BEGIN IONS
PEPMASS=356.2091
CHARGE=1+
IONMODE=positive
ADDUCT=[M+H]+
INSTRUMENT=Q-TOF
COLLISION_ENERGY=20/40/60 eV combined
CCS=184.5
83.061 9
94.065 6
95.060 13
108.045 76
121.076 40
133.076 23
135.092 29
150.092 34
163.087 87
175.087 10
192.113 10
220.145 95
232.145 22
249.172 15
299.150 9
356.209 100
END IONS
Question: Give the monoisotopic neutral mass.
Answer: 355.2008
Question: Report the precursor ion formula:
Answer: C19H26N5O2+
Question: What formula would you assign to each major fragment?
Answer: 220.145 C12H18N3O+; 163.087 C9H11N2O+; 108.045 C6H6NO+
Question: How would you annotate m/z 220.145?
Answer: C12H18N3O+
Question: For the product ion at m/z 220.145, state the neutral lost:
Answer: C7H8N2O
Question: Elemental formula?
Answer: C19H25N5O2
Question: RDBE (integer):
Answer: 10
Question: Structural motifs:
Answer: amide; lactam; imidazole
Question: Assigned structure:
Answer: Cc1[nH]ccc1C(=O)NCC1CCC(=O)N(C2CC2)C1c1nccn1C
